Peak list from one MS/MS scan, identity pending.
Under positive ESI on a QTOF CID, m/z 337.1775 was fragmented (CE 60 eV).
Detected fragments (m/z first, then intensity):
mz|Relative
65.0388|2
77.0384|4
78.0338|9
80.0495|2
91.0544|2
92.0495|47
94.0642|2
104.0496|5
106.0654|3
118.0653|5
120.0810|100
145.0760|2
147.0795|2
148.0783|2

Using [M+H]+, the arithmetic 337.1775 - 1.0073 gives 336.1702 Da for M.
Accurate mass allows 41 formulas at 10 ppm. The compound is C18H20N6O (+1.1 ppm, 12 rings plus double bonds).
Identify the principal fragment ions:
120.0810 C8H10N+, loss of C10H11N5O
118.0653 C8H8N+, loss of C10H13N5O
104.0496 C7H6N+, loss of C11H15N5O
92.0495 C6H6N+, loss of C12H15N5O
78.0338 C5H4N+, loss of C13H17N5O
77.0384 C6H5+, loss of C12H16N6O; phenyl
Fragmentation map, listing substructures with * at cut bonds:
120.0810 *CCCc1ccccn1
118.0653 *CCCc1ccccn1
104.0496 *CCc1ccccn1
92.0495 *Cc1ccccn1
Top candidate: N-[4-methyl-3-(5-methyl-1H-1,2,3,4-tetrazol-1-yl)phenyl]-4-(pyridin-2-yl)butanamide, C18H20N6O, SMILES Cc1ccc(NC(=O)CCCc2ccccn2)cc1-n1nnnc1C
